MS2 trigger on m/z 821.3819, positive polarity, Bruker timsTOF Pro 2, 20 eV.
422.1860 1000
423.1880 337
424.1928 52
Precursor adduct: [2M+Na]+
Composition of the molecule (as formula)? C22H26FN3O3
